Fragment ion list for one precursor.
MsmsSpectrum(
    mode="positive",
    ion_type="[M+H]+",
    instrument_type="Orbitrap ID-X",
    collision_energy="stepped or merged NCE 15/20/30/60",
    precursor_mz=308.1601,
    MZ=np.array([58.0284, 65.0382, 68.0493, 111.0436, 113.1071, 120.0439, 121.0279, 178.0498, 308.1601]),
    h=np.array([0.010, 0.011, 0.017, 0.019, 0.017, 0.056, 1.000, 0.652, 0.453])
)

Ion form [M+H]+; neutral M computed as 308.1601 - 1.0073 = 307.1528.
Against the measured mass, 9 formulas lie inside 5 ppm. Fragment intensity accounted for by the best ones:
C13H23F2N3OS -0.5 ppm, 40%
C15H21N3O4 -1.2 ppm, 100%
C10H22ClN7O2 +1.5 ppm, 41%
C9H22N7O3P +2.1 ppm, 4%
C12H22FN3O5 -5.0 ppm, 4%
Top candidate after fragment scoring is C15H21N3O4 at -1.2 ppm with RDBE 7.
Main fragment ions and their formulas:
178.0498 C9H8NO3+, loss of C6H14N2O
121.0279 C7H5O2+, loss of C8H17N3O2
120.0439 C7H6NO+, loss of C8H16N2O3
Final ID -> CN(C)C1CN(C(=O)c2ccc(OCC(N)=O)cc2)CC1O | C15H21N3O4
